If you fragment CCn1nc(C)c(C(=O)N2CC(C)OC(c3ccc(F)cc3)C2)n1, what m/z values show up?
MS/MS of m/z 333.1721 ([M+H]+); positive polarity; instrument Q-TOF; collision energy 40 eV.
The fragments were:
m/z 138.066/1.00 C6H8N3O+;110.035/0.34 C4H4N3O+;204.094/0.06;109.045/0.06 C7H6F+;178.103/0.05 C11H13FN+;123.061/0.05 C8H8F+;146.053/0.05 C10H7F+;136.056/0.04 C8H7FN+;103.054/0.04 C8H7+;161.064/0.02 C10H8FN+;69.008/0.02.
